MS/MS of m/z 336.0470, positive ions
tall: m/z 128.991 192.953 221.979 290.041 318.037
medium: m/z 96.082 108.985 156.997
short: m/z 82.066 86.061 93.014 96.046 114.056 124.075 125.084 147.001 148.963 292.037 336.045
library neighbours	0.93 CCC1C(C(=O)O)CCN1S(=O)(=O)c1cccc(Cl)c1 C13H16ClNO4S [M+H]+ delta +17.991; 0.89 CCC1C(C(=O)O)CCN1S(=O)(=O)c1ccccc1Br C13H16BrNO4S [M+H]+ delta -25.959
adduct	[M+H]+
formula	C13H15ClFNO4S
rdbe	6
name	1-(3-chloro-5-fluorobenzenesulfonyl)-2-ethylpyrrolidine-3-carboxylic acid
smiles	CCC1C(C(=O)O)CCN1S(=O)(=O)c1cc(F)cc(Cl)c1
instrument	Bruker timsTOF Pro 2
collision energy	20/40/60 eV combined
ccs	167.5
